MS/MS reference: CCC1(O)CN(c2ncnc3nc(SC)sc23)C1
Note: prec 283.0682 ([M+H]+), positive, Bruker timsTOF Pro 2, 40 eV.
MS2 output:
211.0113 = 100 "C7H7N4S2+", 194.9799 = 22 "C6H3N4S2+", 195.9873 = 13, 196.9876 = 7, 184.0003 = 5 "C6H6N3S2+", 283.0683 = 4 "C11H15N4OS2+", 168.9765 = 2
